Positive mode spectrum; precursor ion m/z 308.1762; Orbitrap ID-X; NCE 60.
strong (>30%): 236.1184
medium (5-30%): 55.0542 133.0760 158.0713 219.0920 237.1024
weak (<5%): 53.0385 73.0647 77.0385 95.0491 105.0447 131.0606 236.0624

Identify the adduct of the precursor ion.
[M+H]+
State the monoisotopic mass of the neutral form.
307.1685
Precursor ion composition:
C19H22N3O+
Which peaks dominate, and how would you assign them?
236.1184 C15H14N3+, 219.0920 C15H11N2+, 158.0713 C9H8N3+, 77.0385 C6H5+, 55.0542 C4H7+
Annotate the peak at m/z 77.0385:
C6H5+
Neutral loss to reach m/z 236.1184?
C4H8O
Structurally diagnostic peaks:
77.0385 = phenyl
Q: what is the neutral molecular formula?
C19H21N3O
Ring/double-bond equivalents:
11
Which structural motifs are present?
alcohol, aniline nitrogen, benzene ring, pyrimidine
What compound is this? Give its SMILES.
Cc1ccc2nc(NC(C)(C)CO)nc(-c3ccccc3)c2c1
